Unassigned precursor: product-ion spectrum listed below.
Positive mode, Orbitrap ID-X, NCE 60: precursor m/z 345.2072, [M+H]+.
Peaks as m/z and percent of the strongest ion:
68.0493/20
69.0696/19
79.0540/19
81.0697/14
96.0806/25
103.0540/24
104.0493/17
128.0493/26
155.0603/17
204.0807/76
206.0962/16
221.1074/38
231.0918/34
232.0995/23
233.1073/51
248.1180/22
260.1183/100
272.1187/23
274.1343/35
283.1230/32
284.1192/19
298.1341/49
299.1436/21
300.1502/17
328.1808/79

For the [M+H]+ case the neutral comes to 345.2072 - 1.0073 = 344.1999 Da.
Exam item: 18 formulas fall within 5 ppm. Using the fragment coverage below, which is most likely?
C14H25F5N4 0.0 ppm, 73%
C22H24N4 -0.5 ppm, 85%
C12H22F2N10 +0.7 ppm, 77%
C14H28N6O2S +1.4 ppm, 81%
C11H29FN6O3S -1.9 ppm, 72%
Chosen: C22H24N4. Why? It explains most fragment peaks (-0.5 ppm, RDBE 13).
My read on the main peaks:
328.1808 C22H22N3+, loss of ammonia (H3N)
298.1341 C20H16N3+, loss of C2H9N
260.1183 C17H14N3+, loss of C5H11N
233.1073 C16H13N2+, loss of C6H12N2
221.1074 C15H13N2+, loss of C7H12N2
Substructures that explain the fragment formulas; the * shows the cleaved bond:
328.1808 *CC1CCN(c2cnc(-c3ccccc3)c(-c3ccccc3)n2)CC1
298.1341 *CCN(CC*)c1cnc(-c2ccccc2)c(-c2ccccc2)n1
233.1073 *c1cnc(-c2ccccc2)c(-c2ccccc2)n1
Hit: 1-(5,6-DIPHENYL-2-PYRAZINYL)-4-PIPERIDINEMETHANAMINE, C22H24N4, NCC1CCN(c2cnc(-c3ccccc3)c(-c3ccccc3)n2)CC1
